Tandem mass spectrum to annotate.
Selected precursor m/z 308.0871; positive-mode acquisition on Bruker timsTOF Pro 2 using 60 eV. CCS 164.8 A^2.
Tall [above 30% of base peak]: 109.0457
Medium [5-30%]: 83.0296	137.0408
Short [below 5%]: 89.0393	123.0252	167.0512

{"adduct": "[M+H]+", "neutral_mass": "307.0791", "precursor_ion": "C14H15FN3O2S+", "formula": "C14H14FN3O2S", "rdbe": "9", "smiles": "COC(=O)c1cc(F)ccc1CSc1nncn1C1CC1"}
